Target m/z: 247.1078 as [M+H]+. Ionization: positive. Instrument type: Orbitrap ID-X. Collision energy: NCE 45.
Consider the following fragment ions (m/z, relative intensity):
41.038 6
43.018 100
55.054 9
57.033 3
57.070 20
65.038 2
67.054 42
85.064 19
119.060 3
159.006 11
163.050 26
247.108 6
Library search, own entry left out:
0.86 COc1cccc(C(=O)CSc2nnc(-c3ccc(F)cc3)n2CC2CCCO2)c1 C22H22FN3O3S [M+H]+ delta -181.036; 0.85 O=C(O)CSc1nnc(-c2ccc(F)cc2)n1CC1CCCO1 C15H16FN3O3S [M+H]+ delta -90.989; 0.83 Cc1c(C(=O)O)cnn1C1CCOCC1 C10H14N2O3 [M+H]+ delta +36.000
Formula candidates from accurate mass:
C13H14N2O3 (+0.3 ppm), C11H16F2N2S (+1.2 ppm), C8H15ClN6O (+3.8 ppm); 9 CHNOPSFCl formulas within 5 ppm
Molecular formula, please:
C13H14N2O3
Which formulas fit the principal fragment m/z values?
163.050 C8H7N2O2+; 85.064 C5H9O+; 67.054 C5H7+; 57.070 C4H9+; 55.054 C4H7+; 43.018 C2H3O+; 41.038 C3H5+
Molecular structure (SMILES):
n1(CC2CCCO2)cnc2cc(C(=O)O)ccc21
